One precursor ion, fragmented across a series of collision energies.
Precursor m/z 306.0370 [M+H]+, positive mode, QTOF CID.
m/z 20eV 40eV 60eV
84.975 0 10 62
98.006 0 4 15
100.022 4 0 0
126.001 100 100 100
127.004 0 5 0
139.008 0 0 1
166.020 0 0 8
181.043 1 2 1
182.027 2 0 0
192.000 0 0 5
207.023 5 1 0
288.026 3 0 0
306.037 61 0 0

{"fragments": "126.001 C5H4NOS+, 98.006 C4H4NS+", "formula": "C13H11N3O2S2", "smiles": "COc1cccc2sc(NC(=O)c3csnc3C)nc12"}
